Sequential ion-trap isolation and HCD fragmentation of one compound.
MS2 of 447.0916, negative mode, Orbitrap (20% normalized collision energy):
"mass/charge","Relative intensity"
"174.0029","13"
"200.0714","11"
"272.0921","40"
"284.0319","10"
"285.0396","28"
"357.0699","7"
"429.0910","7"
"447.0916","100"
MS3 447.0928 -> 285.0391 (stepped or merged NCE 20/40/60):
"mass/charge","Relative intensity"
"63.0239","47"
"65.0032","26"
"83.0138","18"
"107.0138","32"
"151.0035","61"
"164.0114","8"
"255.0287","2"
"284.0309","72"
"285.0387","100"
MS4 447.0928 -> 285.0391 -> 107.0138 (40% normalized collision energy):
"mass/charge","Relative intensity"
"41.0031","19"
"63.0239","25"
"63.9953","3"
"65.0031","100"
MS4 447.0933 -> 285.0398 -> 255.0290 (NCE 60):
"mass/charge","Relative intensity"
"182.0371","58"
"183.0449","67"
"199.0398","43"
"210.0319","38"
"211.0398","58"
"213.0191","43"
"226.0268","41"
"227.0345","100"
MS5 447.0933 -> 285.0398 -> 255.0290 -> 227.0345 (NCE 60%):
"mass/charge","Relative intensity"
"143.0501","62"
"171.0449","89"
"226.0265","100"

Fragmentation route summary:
C21H19O11- -(C6H10O5)-> C15H9O6- -(C9H6O4)-> C6H3O2-
C21H19O11- -(C6H10O5)-> C15H9O6- -(CH2O)-> C14H7O5- -(CO)-> C13H7O4-
{"adduct": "[M-H]-", "formula": "C21H20O11", "class": "Phenylpropanoids and polyketides > Flavonoids > Flavonoid glycosides", "smiles": "o1c(-c2ccc(O)cc2)c(OC2OC(CO)C(O)C(O)C2O)c(=O)c2c(O)cc(O)cc12", "name": "Astragalin"}
